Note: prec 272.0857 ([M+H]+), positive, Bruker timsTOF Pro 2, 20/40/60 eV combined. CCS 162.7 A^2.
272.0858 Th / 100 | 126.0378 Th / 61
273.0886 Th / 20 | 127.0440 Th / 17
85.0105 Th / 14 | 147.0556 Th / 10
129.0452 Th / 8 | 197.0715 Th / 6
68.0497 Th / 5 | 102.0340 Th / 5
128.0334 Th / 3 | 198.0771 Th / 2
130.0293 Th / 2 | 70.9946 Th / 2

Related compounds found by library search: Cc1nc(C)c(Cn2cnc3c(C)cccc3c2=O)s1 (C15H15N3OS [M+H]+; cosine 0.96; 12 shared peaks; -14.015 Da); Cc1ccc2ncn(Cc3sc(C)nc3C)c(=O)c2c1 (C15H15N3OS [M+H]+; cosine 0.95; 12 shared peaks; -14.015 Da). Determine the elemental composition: C14H13N3OS. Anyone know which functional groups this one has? benzene ring, thiazole, pyrimidine. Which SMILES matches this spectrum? Cc1nc(C)c(Cn2cnc3ccccc3c2=O)s1. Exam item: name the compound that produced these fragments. 3-[(2,4-dimethyl-1,3-thiazol-5-yl)methyl]-3,4-dihydroquinazolin-4-one.
